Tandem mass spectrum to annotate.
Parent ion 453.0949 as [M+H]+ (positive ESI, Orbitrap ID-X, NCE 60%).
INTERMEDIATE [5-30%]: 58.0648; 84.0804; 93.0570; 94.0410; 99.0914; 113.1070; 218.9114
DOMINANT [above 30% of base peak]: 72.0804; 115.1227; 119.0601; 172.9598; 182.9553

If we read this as [M+H]+, the neutral should be 453.0949 - 1.0073 = 452.0876 Da.
Allowing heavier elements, C19H25BrN4O2S fits at -1.2 ppm (RDBE 9).
Fragment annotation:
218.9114 C6H4BrO2S+, loss of C13H22N4
119.0601 C7H7N2+, loss of C12H19BrN2O2S
115.1227 C6H15N2+, loss of C13H11BrN2O2S
113.1070 C6H13N2+, loss of C13H13BrN2O2S
99.0914 C5H11N2+, loss of C14H15BrN2O2S
72.0804 C4H10N+, loss of C15H16BrN3O2S
58.0648 C3H8N+, loss of C16H18BrN3O2S
Fragment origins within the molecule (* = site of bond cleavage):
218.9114 *S(=O)(=O)c1ccc(Br)cc1
119.0601 *NCC(*)c1cccnc1
115.1227 *N1CCN(CC)CC1
113.1070 *N1CCN(CC)CC1
The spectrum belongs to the C19H25BrN4O2S compound c1ccc(C(CNS(=O)(=O)c2ccc(Br)cc2)N2CCN(CC)CC2)cn1.
